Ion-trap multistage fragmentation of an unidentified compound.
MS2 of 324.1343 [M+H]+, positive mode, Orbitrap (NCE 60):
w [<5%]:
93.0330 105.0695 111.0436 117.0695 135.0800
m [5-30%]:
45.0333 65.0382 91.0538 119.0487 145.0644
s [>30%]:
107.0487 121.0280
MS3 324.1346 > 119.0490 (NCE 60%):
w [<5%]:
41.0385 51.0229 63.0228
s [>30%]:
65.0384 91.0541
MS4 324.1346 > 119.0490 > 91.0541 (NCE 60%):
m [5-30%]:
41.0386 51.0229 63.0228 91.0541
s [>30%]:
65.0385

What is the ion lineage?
C18H18N3O3+ -(C10H11N3O2)-> C8H7O+ -(CO)-> C7H7+
1. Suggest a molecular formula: C18H17N3O3
2. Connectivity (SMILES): CCCOc1ccccc1C(=O)Nc1nonc1-c1ccccc1
